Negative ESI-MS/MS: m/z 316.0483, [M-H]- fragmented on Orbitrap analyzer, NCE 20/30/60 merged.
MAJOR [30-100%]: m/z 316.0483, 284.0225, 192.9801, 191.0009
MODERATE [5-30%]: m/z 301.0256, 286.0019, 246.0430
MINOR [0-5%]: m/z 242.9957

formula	C15H12ClN3O3
smiles	COc1c(Cl)cc(-c2nc3ncccc3o2)cc1NC(C)=O
name	N-(3-chloro-2-methoxy-5-[1,3]oxazolo[4,5-b]pyridin-2-ylphenyl)acetamide
